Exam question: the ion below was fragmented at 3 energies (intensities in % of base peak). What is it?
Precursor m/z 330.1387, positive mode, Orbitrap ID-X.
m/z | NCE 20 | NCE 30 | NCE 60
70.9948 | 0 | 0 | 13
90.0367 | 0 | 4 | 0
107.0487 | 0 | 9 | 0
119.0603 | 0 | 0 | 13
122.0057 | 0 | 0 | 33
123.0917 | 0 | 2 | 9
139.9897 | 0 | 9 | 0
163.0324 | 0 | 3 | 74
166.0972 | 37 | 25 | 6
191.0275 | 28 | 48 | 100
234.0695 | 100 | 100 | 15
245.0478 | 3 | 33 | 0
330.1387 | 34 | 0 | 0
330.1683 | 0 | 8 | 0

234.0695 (C11H12N3OS+) is most intense at low collision energy but is overtaken by 191.0275 (C9H7N2OS+) at high collision energy.
ADDUCT	[M+H]+
FORMULA	C16H19N5OS
SMILES	Cc1cc(C)n(CCNC(=O)c2nc(-n3cccc3)sc2C)n1
